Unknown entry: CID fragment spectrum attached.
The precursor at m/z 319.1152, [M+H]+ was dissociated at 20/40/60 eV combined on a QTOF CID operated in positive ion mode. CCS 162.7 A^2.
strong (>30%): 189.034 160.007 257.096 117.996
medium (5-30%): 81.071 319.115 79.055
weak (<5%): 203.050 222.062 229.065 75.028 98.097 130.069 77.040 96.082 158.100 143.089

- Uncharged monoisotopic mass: 318.1072
- Annotated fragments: 257.096 C11H17N2O3S+, 189.034 C6H9N2O3S+, 160.007 C5H6NO3S+
- Can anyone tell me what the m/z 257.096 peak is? C11H17N2O3S+
- Which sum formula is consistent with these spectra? C13H22N2O3S2
- What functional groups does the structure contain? sulfonamide, thioether
- Which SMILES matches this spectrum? CCSC1CCCCN(S(=O)(=O)c2c(C)noc2C)C1
